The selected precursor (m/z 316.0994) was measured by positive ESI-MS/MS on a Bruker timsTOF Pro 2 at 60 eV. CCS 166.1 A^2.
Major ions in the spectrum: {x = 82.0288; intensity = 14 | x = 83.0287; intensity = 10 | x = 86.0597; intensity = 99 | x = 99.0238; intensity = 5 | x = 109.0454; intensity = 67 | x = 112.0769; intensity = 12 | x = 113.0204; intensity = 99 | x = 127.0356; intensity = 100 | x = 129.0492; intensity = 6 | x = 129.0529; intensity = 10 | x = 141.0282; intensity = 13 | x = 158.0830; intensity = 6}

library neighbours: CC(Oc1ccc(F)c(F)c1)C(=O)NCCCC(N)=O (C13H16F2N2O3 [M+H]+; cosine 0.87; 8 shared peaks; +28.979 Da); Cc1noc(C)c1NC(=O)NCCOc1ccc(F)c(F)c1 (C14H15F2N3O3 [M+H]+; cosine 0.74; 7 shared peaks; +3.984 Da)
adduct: [M+H]+
formula: C14H15F2NO5
fragments: 158.0830 C7H12NO3+, 129.0529 C6H9O3+, 127.0356 C7H5F2+, 113.0204 C6H3F2+, 112.0769 C6H10NO+, 86.0597 C4H8NO+, 83.0287 C5H4F+, 82.0288 C4H4NO+
smiles: c1cc(OC(C)C(=O)N2CCOC(C(=O)O)C2)cc(F)c1F
